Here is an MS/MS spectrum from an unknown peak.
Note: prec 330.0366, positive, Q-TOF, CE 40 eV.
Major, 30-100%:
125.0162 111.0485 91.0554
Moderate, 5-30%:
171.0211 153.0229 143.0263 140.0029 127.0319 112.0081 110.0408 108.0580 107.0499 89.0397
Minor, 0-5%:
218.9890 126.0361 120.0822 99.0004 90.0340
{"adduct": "[M+H]+", "neutral_mass": "329.0289", "precursor_ion": "C14H14ClFNO3S+", "fragments": "143.0263 C7H8ClO+; 140.0029 C7H5ClO+; 110.0408 C6H5FN+", "formula": "C14H13ClFNO3S", "rdbe": "8", "groups": "methoxy, aniline nitrogen, sulfonamide, benzene ring, aryl fluoride, aryl chloride", "smiles": "COc1cc(C)c(Cl)cc1S(=O)(=O)Nc1ccccc1F"}
